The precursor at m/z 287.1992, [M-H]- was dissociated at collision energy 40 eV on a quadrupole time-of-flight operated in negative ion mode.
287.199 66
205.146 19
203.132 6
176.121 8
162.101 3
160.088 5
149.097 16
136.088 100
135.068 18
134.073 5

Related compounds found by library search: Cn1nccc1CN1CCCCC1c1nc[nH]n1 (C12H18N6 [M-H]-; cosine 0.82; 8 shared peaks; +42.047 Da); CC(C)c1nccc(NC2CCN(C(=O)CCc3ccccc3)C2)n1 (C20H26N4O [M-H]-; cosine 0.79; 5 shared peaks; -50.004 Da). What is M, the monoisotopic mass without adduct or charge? 288.2062. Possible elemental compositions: C17H27F3 (0.0 ppm), C15H24N6 (+0.8 ppm), C12H25FN6O (-3.2 ppm), C14H29ClN4 (-5.5 ppm), C19H28O2 (-8.5 ppm); 6 CHNOPSFCl formulas within 10 ppm. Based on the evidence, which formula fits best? C15H24N6. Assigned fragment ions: 205.146 C11H17N4-; 136.088 C7H10N3-; 135.068 C6H7N4-. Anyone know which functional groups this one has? tertiary amine, piperidine, imidazole. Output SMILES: CC(C)c1nc(C2CCCCN2Cc2cncn2C)n[nH]1.
